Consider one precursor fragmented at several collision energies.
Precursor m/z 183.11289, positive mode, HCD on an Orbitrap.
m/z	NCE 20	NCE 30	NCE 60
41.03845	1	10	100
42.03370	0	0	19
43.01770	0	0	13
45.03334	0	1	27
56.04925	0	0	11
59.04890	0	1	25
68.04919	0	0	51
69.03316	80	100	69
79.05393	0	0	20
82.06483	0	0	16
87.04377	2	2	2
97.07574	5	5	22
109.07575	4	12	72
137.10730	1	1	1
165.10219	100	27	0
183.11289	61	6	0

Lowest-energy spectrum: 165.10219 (C9H13N2O+) on top. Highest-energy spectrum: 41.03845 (C3H5+) on top.
1. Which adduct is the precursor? [M+H]+
2. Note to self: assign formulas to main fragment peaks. 165.10219 C9H13N2O+, 109.07575 C6H9N2+, 97.07574 C5H9N2+, 69.03316 C4H5O+, 59.04890 C3H7O+, 45.03334 C2H5O+, 43.01770 C2H3O+, 41.03845 C3H5+
3. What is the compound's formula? C9H14N2O2
4. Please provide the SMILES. Cc1cc(C)n(CC(C)C(=O)O)n1
